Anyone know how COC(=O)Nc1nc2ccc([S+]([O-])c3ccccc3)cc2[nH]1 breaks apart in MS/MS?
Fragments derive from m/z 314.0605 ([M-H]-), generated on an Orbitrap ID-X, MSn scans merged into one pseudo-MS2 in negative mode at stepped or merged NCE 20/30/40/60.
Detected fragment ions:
204.995:100[C8H3N3O2S-] 282.033:54[C14H8N3O2S-] 157.028:32[C8H3N3O-] 173.023:30[C8H3N3O2-] 314.059:15[C15H12N3O3S-] 41.998:9[CNO-] 129.033:7 237.021:6[C9H7N3O3S-] 145.028:5[C7H3N3O-] 115.030:4[C7H3N2-] 65.014:3 144.020:3[C7H2N3O-]
